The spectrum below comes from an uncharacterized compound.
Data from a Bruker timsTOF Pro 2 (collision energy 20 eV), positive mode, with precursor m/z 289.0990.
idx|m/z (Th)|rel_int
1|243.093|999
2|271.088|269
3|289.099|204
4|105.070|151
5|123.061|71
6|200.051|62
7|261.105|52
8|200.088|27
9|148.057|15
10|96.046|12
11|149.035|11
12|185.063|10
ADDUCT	[M+H]+
NEUTRAL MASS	288.0910
PRECURSOR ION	C15H14FN2O3+
FRAGMENTS	271.088 C15H12FN2O2+; 261.105 C14H14FN2O2+; 243.093 C14H12FN2O+; 123.061 C8H8F+; 105.070 C8H9+
NEUTRAL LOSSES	H2O (water) to 271.088, CO (carbon monoxide) to 261.105, CH2O2 (formic acid (or H2O + CO)) to 243.093
FORMULA	C15H13FN2O3
RDBE	10
GROUPS	carboxylic acid; amide; benzene ring; pyridine; aryl fluoride
SMILES	CC(NC(=O)c1ccnc(C(=O)O)c1)c1ccc(F)cc1
